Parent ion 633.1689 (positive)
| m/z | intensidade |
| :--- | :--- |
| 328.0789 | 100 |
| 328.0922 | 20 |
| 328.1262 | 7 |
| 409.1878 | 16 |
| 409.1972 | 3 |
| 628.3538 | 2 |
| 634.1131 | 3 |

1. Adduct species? [2M+Na]+
2. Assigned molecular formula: C13H17F2NO3S
3. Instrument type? Bruker timsTOF Pro 2
4. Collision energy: 20 eV
5. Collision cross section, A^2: 228.6
